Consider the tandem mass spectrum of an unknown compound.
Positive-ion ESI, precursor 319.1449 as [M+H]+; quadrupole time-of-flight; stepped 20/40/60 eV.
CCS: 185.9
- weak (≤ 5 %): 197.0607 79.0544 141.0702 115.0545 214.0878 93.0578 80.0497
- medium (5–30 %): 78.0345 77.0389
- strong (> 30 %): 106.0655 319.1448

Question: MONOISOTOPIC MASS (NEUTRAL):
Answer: 318.1368
Question: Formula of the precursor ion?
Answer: C20H19N2O2+
Question: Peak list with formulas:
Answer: 197.0607 C13H9O2+; 106.0655 C7H8N+; 78.0345 C5H4N+; 77.0389 C6H5+
Question: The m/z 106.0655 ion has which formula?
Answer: C7H8N+
Question: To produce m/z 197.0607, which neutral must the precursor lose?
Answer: C7H10N2
Question: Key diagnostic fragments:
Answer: 77.0389 = phenyl
Question: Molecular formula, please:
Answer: C20H18N2O2
Question: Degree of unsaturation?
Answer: 13
Question: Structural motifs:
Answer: amide, benzene ring, pyridine
Question: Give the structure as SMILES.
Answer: n1cccc(CCNC(=O)c2ccc(Oc3ccccc3)cc2)c1
